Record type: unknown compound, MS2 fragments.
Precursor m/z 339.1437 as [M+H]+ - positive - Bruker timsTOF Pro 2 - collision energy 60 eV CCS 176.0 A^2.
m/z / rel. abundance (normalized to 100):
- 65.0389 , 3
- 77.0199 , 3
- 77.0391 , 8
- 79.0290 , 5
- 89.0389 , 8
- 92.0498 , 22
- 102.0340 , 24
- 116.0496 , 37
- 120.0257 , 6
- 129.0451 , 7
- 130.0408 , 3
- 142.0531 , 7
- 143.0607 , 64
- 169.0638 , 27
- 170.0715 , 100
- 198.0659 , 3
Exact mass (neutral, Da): 338.1354. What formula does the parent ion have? C16H18F3N4O+. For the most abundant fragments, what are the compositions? 170.0715 C10H8N3+, 143.0607 C9H7N2+, 142.0531 C9H6N2+, 116.0496 C8H6N+, 102.0340 C7H4N+, 92.0498 C6H6N+, 89.0389 C7H5+, 77.0391 C6H5+. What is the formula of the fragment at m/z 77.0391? C6H5+. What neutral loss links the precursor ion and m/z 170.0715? C6H10F3NO. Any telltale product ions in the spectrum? 77.0391 = phenyl. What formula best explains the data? C16H17F3N4O. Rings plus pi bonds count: 9. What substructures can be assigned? amide, aniline nitrogen, benzene ring, trifluoromethyl. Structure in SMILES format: CCN(CCC(F)(F)F)C(=O)c1cccc(Nc2cnccn2)c1.
